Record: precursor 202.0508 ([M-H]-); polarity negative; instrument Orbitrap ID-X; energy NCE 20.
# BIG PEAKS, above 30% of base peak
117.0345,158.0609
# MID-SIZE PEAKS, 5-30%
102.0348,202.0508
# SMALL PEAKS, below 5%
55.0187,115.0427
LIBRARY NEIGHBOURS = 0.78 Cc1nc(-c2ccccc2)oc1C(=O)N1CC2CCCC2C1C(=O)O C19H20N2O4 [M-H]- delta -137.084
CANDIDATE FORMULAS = C9H11F2NS (+0.2 ppm), C11H9NO3 (-0.8 ppm), C6H10ClN5O (+3.4 ppm), C5H10N5O2P (+4.3 ppm)
FORMULA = C11H9NO3
FRAGMENTS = 158.0609 C10H8NO-
GROUPS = carboxylic acid, benzene ring
NAME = 3-methyl-5-phenylisoxazole-4-carboxylic acid
SMILES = Cc1noc(-c2ccccc2)c1C(=O)O
